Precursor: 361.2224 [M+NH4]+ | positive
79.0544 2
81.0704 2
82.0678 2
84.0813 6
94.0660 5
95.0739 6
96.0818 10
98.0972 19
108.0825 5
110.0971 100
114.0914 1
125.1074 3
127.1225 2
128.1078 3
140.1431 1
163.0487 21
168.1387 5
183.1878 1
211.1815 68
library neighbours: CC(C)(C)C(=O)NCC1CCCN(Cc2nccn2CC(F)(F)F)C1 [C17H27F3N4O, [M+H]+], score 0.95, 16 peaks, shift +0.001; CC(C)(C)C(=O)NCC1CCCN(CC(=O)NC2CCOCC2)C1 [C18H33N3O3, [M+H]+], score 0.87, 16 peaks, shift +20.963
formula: C19H25N3O3
precursor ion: C19H29N4O3+
diagnostic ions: 84.0813 = tetrahydropyridinium (piperidine type)
smiles: O=c1c2ccccc2nc(N2CCC3(CCCCO3)CC2)n1CCO
name: 3-(2-hydroxyethyl)-2-{1-oxa-9-azaspiro[5.5]undecan-9-yl}-3,4-dihydroquinazolin-4-one
instrument: Bruker timsTOF Pro 2
collision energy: 60 eV
ccs: 180.5
